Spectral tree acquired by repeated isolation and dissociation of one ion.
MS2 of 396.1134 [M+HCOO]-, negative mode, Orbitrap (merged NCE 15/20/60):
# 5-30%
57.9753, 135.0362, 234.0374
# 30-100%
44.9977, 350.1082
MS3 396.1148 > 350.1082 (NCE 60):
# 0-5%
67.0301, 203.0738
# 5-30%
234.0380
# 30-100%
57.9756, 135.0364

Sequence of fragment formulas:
C16H19FN5O4S- -(CH2O2)-> C15H17FN5O2S-
MolecularFormula: C15H18FN5O2S
Propose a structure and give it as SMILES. COCCNC(=O)CSc1nnc2n1CCN2c1ccc(F)cc1
